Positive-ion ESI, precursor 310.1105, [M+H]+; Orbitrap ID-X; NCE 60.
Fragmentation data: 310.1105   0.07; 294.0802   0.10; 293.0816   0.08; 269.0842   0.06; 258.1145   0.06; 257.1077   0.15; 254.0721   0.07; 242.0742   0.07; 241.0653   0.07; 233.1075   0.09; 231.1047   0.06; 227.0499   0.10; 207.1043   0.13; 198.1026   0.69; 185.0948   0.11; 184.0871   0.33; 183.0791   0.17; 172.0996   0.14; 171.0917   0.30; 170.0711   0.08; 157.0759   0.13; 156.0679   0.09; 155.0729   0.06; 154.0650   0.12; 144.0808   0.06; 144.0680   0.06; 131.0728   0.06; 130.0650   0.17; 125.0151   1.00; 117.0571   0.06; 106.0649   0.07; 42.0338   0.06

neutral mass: 309.1033
diagnostic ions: 125.0151 = chlorobenzyl
formula: C18H16ClN3
groups: aniline nitrogen; benzene ring; pyrazole; aryl chloride
smiles: c1(Cl)ccc(C2Nc3c(C)cccc3-c3cc(C)nn32)cc1
